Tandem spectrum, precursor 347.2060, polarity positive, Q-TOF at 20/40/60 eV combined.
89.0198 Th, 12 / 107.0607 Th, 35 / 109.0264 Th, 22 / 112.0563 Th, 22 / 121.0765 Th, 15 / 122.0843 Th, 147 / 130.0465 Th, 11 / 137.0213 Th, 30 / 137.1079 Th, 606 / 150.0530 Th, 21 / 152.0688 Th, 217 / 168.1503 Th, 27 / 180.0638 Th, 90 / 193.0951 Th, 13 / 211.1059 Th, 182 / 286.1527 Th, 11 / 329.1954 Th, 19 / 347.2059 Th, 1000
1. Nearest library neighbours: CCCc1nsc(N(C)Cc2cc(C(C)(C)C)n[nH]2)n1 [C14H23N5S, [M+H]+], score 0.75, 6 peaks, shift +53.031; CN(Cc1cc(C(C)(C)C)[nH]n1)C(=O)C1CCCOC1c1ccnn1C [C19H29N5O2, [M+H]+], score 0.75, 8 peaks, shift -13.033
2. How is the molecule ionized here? [M+H]+
3. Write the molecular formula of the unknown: C16H25F3N4O
4. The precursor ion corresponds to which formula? C16H26F3N4O+
5. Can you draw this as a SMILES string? CN1CC(C(=O)N(C)Cc2cc(C(C)(C)C)[nH]n2)C(C(F)(F)F)C1
